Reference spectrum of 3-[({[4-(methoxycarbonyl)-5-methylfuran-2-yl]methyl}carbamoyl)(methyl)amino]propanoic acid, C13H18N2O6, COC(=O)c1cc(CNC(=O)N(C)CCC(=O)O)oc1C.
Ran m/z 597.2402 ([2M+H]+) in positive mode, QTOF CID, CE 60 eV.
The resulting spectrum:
Tall, > 30 %:
121.0302 [C7H5O2+]	130.0502 [C5H8NO3+]	153.0557 [C8H9O3+]
Medium, 5–30 %:
87.0570 [C3H7N2O+]	88.0411 [C3H6NO2+]	104.0710 [C4H10NO2+]
Ion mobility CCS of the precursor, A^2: 217.6
